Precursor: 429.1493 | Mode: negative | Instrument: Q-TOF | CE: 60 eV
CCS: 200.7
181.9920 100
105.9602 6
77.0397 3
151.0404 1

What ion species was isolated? [M-H]-
MONOISOTOPIC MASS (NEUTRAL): 430.1562
Formula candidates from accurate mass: C22H26N2O5S (+0.8 ppm), C15H29ClF2N6S2 (+3.3 ppm), C18H27F5N2S2 (+7.0 ppm), C18H22N8O3S (+7.0 ppm), C13H27ClF4N4O5 (-9.4 ppm); 200 CHNOPSFCl formulas within 10 ppm
Formula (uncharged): C22H26N2O5S
Note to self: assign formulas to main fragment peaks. 181.9920 C7H4NO3S-
Give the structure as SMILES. C1CC(C(=O)Nc2cc(C)ccc2C)CCN1S(=O)(=O)c1ccccc1C(=O)OC
